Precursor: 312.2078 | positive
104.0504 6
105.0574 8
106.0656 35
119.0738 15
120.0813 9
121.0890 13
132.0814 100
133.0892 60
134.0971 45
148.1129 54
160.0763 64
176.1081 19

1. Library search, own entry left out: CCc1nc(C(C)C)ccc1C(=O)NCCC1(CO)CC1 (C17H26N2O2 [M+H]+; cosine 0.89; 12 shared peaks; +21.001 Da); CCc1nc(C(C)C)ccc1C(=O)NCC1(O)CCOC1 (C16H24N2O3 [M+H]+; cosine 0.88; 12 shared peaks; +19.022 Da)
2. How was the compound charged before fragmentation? [M+H]+
3. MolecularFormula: C19H25N3O
4. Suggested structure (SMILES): CCc1nc(C(C)C)ccc1C(=O)N(C)CCc1ccncc1
5. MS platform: Bruker timsTOF Pro 2
6. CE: 60 eV
7. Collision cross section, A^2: 174.9
